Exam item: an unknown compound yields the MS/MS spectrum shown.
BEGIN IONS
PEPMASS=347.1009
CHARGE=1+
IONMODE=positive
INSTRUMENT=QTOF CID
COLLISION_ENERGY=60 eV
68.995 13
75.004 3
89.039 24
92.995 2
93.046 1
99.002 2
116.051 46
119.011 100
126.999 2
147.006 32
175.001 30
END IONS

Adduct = [M+H]+
Formula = C18H13F3N2O2
Smiles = N#Cc1ccc(CN(C(=O)c2cc(F)c(F)c(O)c2F)C2CC2)cc1
Name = N-[(4-cyanophenyl)methyl]-N-cyclopropyl-2,4,5-trifluoro-3-hydroxybenzamide
